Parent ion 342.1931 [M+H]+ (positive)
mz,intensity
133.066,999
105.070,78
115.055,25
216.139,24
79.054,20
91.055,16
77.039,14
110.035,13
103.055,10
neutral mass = 341.1852
formula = C18H23N5O2
precursor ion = C18H24N5O2+
smiles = CCc1ccccc1C(=O)N1CCC(n2cnc(C(N)=O)c2N)CC1
instrument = Bruker timsTOF Pro 2
collision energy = 40 eV
ccs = 191.3
